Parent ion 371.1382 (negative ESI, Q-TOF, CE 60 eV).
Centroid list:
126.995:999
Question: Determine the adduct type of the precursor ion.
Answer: [M+HCOO]-
Question: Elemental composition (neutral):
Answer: C16H23ClN2O3
Question: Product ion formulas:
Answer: 126.995 C6H4ClO-
Question: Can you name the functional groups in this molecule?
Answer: alcohol; urea; benzene ring; piperidine; aryl chloride
Question: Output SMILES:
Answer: CC(CNC(=O)N1CCCC(CO)C1)Oc1ccc(Cl)cc1
